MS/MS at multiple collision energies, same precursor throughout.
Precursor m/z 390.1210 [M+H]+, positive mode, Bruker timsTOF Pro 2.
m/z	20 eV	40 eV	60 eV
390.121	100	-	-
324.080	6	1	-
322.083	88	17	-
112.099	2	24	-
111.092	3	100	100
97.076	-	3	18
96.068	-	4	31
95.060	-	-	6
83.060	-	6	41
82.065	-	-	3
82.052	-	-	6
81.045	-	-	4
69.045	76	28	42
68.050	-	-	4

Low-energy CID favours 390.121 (C15H19F3N5O2S+), whereas high-energy CID favours 111.092 (C6H11N2+).
1. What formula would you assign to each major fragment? 322.083 C12H15F3N3O2S+; 112.099 C6H12N2+; 111.092 C6H11N2+; 97.076 C5H9N2+; 83.060 C4H7N2+; 69.045 C3H5N2+
2. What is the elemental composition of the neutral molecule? C15H18F3N5O2S
3. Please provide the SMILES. CCN1CCN(S(=O)(=O)c2ccc(C(F)(F)F)nc2)CC1c1ncc[nH]1
